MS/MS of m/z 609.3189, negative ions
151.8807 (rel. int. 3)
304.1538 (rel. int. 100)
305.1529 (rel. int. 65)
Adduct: [2M-H]-
Formula: C17H23NO4
Fragments: 304.1538 C17H22NO4-
Instrument: Bruker timsTOF Pro 2
Collision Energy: 20 eV
Ccs: 252.3
